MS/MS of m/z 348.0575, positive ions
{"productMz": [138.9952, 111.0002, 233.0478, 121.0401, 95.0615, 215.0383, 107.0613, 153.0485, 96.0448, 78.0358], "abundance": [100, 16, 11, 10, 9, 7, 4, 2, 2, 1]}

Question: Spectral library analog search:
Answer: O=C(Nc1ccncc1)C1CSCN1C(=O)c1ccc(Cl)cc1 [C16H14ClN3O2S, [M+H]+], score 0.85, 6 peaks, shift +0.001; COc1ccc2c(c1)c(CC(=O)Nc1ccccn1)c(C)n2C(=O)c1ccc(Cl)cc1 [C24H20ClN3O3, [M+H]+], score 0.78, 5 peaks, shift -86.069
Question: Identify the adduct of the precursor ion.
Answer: [M+H]+
Question: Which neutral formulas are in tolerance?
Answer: C16H14ClN3O2S (+2.0 ppm), C22H6FN3O (+2.1 ppm), C14H7F6N3O (+2.6 ppm); 108 CHNOPSFCl formulas within 10 ppm
Question: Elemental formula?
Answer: C16H14ClN3O2S
Question: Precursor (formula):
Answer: C16H15ClN3O2S+
Question: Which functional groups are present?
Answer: amide; thioether; benzene ring; pyridine; aryl chloride
Question: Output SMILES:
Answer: O=C(Nc1cccnc1)C1CSCN1C(=O)c1ccc(Cl)cc1
Question: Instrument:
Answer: Bruker timsTOF Pro 2
Question: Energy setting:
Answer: 40 eV
Question: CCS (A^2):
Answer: 186.5
